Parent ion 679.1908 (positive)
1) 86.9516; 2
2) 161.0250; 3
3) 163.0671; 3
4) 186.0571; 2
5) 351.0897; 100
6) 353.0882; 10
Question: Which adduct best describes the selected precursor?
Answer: [2M+Na]+
Question: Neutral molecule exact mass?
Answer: 328.1005
Question: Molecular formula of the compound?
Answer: C13H17FN4O3S
Question: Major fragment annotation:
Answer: 351.0897 C13H17FN4NaO3S+
Question: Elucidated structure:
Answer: c1(F)ccc(-n2nnc(NS(=O)(=O)CC(C)OC)c2C)cc1
Question: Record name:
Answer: N-[1-(4-fluorophenyl)-5-methyl-1H-1,2,3-triazol-4-yl]-2-methoxypropane-1-sulfonamide
Question: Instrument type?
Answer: Bruker timsTOF Pro 2
Question: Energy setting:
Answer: stepped 20/40/60 eV
Question: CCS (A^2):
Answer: 256.3
